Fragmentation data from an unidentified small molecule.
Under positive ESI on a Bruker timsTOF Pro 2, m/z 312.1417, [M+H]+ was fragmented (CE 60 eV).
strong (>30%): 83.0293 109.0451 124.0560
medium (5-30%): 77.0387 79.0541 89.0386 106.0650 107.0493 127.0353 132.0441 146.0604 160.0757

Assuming [M+H]+, what neutral mass results? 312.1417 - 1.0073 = 311.1344 Da.
28 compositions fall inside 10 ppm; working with C16H19F2NO3 (+3.6 ppm; RDBE 7).
My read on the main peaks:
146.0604 C9H8NO+, loss of C7H12F2O2
127.0353 C7H5F2+, loss of C9H15NO3
124.0560 C7H7FN+, loss of C9H13FO3
109.0451 C7H6F+, loss of C9H14FNO3
107.0493 C7H7O+, loss of C9H13F2NO2
106.0650 C7H8N+, loss of C9H12F2O3
77.0387 C6H5+, loss of C10H15F2NO3; phenyl
Answer: C16H19F2NO3, CCC1(CC)CC(=O)N(c2cccc(OC(F)F)c2C)C1=O
